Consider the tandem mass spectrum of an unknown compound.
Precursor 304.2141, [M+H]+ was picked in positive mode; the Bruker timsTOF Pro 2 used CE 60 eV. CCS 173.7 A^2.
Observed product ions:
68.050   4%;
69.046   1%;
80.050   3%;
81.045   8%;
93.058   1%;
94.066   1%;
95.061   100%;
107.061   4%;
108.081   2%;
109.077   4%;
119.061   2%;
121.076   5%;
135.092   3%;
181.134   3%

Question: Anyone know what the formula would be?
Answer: C16H25N5O
Question: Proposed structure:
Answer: CCn1nccc1C1OCCCC1CNCc1n[nH]cc1C
